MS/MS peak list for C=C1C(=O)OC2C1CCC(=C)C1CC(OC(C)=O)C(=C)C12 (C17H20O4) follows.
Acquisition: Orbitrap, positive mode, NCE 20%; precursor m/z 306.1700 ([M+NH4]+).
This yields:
MZ = [229.1228,211.1122,201.1277,201.0913,183.1172,173.1328,157.1013,137.0599];
height = [100,8,12,11,16,4,4,8];
label = ["C15H17O2+","C15H15O+","C14H17O+","C13H13O2+","C14H15+","C13H17+","C12H13+","C8H9O2+"]
